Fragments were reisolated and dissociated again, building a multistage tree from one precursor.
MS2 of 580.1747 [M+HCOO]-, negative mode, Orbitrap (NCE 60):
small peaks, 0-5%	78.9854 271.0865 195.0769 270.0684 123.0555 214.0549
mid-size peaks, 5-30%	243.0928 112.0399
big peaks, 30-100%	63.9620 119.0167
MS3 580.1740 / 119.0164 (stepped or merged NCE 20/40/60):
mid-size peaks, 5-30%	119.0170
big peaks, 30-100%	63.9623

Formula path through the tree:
C24H30F4N3O7S-, minus C20H23F4N3O5 gives C4H7O2S-
1. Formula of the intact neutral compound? C23H29F4N3O5S
2. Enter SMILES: CCC(NC(=O)C(CS(=O)(=O)CC1CC1)NC(c1ccc(F)cc1)C(F)(F)F)C(=O)C(=O)NC1CC1
